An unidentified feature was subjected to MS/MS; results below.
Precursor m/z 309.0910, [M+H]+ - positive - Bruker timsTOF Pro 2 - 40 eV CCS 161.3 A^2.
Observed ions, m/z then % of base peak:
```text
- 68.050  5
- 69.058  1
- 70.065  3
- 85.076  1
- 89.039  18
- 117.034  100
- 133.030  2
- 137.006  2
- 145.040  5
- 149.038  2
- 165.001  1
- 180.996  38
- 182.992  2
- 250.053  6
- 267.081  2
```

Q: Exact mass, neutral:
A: 308.0831
Q: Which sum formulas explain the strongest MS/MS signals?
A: 250.053 C12H12NO3S+; 180.996 C8H5O3S+; 117.034 C8H5O+; 89.039 C7H5+; 70.065 C4H8N+; 68.050 C4H6N+
Q: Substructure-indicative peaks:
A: 70.065 = pyrrolinium (proline/pyrrolidine immonium)
Q: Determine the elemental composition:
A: C14H16N2O4S
Q: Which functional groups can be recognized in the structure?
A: amide, sulfonamide, benzene ring, pyrrolidine, furan
Q: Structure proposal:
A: CC(=O)NC1CCN(S(=O)(=O)c2cccc3ccoc23)C1
